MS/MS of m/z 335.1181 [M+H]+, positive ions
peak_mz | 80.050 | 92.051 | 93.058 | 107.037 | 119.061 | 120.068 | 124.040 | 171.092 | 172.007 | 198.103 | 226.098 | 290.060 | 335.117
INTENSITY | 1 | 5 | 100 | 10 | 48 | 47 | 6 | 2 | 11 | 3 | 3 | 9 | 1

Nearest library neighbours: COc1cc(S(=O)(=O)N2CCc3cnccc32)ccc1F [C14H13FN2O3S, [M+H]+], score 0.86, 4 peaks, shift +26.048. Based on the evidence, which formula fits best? C15H18N4O3S. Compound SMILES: CN(C)C(=O)c1cc(S(=O)(=O)N2CCc3ccncc32)cn1C. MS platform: Bruker timsTOF Pro 2. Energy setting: 40 eV. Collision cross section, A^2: 182.8.
